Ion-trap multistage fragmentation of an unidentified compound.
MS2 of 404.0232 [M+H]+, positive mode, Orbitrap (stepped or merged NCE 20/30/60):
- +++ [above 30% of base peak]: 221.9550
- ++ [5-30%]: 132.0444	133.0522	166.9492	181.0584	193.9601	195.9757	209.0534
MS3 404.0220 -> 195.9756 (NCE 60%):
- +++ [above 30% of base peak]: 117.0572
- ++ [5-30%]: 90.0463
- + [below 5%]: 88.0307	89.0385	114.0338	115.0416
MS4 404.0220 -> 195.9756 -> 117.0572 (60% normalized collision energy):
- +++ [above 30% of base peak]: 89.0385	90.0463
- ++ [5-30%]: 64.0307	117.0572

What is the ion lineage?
C15H14BrF3N3O2+ -(C7H7F3N2O2)-> C8H7BrN+ -(Br)-> C8H7N+
Suggest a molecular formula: C15H13BrF3N3O2. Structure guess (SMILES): O=C(NC1CCN(CC(F)(F)F)C1=O)c1[nH]c2ccccc2c1Br.
